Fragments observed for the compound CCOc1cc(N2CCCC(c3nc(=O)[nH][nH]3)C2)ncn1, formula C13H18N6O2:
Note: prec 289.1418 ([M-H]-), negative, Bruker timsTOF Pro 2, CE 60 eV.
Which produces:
abundant: [109.028 110.037 [C4H4N3O-] 120.019 [C5H2N3O-] 122.036 [C5H4N3O-] 136.051 [C6H6N3O-] 148.051 [C7H6N3O-] 167.094 [C7H11N4O-]]
less abundant: [80.052 [C5H6N-] 83.026 [C3H3N2O-] 97.029 108.020 [C4H2N3O-] 109.043 [C5H5N2O-] 134.036 [C6H4N3O-] 150.067 [C7H8N3O-] 162.067 [C8H8N3O-] 176.084 [C9H10N3O-]]
